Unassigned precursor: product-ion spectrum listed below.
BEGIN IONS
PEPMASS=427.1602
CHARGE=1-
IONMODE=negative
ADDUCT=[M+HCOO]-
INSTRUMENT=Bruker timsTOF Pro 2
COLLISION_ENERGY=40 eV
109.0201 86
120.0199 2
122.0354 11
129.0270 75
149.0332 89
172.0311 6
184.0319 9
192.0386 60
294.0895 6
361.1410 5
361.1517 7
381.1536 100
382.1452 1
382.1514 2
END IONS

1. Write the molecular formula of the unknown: C18H21F3N4O2
2. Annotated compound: N-[2-(morpholin-4-yl)-2-phenylethyl]-1-(2,2,2-trifluoroethyl)-1H-pyrazole-4-carboxamide
3. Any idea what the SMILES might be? c1(C(=O)NCC(c2ccccc2)N2CCOCC2)cnn(CC(F)(F)F)c1
